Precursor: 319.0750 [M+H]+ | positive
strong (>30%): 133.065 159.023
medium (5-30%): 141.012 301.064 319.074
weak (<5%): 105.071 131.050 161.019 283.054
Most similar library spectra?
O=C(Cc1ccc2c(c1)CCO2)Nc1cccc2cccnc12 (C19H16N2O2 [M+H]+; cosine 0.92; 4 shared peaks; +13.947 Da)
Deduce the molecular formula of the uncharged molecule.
C15H14N2O4S
Deduced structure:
O=C(O)c1csc(CNC(=O)C2CCOc3ccccc32)n1
Name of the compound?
2-{[(3,4-dihydro-2H-1-benzopyran-4-yl)formamido]methyl}-1,3-thiazole-4-carboxylic acid
MS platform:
Bruker timsTOF Pro 2
Energy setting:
20 eV
Collision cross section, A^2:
171.9
